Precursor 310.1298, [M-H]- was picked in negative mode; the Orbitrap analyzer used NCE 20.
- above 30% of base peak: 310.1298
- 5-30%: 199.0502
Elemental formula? C16H17N5O2. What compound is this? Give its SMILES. Cc1n[nH]c(C)c1NC(=O)CCc1nc(=O)c2ccccc2[nH]1.
